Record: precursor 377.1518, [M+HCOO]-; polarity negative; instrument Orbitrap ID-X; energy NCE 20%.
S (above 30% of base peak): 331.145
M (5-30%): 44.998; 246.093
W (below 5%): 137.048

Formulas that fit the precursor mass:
C18H21FN2O3 (-0.1 ppm), C19H25O3P (-1.6 ppm), C13H25ClN6S (-4.2 ppm); 24 CHNOPSFCl formulas within 5 ppm
Anyone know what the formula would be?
C18H21FN2O3
Precursor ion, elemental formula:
C19H22FN2O5-
Total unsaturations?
9
What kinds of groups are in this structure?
amide; benzene ring; pyridine; aryl fluoride
2D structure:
c1(=O)cc(C)n(CC(=O)NC(C)C)cc1OCc1ccccc1F
